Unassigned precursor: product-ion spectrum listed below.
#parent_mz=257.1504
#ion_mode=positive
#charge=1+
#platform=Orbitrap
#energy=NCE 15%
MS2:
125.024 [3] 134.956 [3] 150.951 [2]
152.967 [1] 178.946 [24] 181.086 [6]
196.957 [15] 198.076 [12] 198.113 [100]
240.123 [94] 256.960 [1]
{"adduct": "[M+NH4]+", "formula": "C12H17NO4", "class": "Pyranones and derivatives", "groups": "amide, methoxy", "smiles": "COc1cc(C(NC(C)=O)C(C)C)oc(=O)c1", "name": "Campyrone C"}
